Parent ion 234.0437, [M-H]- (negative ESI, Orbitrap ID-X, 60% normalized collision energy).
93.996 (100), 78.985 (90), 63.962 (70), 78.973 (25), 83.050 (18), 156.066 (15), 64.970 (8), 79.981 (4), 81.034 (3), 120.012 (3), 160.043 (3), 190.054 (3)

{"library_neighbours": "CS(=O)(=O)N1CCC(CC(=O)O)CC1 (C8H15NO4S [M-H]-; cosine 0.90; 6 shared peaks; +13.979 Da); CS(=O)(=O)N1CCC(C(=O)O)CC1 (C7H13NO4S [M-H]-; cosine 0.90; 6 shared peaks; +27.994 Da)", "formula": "C8H13NO5S", "fragments": "93.996 CH4NO2S-; 83.050 C5H7O-; 78.985 CH3O2S-; 78.973 HNO2S-; 63.962 O2S-", "rdbe": "3", "smiles": "CS(=O)(=O)N1CC2COCC2(C(=O)O)C1"}
